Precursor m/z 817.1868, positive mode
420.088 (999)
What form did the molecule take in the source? [2M+Na]+
Theoretical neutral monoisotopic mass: 397.0984
Best-fit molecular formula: C21H19NO5S
What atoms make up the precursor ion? C42H38N2NaO10S2+
SMILES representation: C(=O)(c1cc2ccccc2oc1=O)N(Cc1ccccc1)C1CCS(=O)(=O)C1
Instrument: Bruker timsTOF Pro 2
Which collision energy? 60 eV
Collision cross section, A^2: 278.3
